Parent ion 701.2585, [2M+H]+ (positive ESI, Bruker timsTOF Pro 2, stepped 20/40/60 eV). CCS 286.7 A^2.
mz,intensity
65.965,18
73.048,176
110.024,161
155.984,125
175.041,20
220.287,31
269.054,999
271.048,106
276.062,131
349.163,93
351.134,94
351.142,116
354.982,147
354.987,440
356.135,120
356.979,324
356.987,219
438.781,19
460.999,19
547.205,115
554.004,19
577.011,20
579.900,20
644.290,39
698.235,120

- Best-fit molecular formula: C15H19ClN6O2
- Ion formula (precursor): C30H39Cl2N12O4+
- What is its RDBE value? 9
- Functional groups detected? amide; pyridine; aryl chloride
- Deduced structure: Cn1nnnc1CNC(=O)c1cnc(OC2CCCCC2)c(Cl)c1
